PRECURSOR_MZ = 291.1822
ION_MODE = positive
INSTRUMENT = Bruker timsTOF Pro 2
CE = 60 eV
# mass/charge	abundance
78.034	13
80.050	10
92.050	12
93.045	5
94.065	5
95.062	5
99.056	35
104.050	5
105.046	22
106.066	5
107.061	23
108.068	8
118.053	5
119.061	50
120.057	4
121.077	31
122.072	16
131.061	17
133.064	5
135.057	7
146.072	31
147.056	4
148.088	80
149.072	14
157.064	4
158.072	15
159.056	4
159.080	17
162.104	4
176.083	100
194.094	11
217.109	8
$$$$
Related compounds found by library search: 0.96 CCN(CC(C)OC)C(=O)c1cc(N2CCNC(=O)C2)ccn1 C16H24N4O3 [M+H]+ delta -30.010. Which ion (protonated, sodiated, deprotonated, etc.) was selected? [M+H]+. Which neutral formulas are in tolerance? C15H22N4O2 (+2.2 ppm), C14H27ClN2O2 (-4.1 ppm), C10H22F4N4O (+6.7 ppm), C14H26O6 (+6.8 ppm), C12H26N4O2S (-9.4 ppm); 11 CHNOPSFCl formulas within 10 ppm. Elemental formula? C15H22N4O2. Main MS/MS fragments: 176.083 C9H10N3O+, 148.088 C8H10N3+, 119.061 C7H7N2+. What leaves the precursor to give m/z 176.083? C6H13NO. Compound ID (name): N-tert-butyl-N-methyl-4-(3-oxopiperazin-1-yl)pyridine-2-carboxamide. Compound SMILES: CN(C(=O)c1cc(N2CCNC(=O)C2)ccn1)C(C)(C)C.
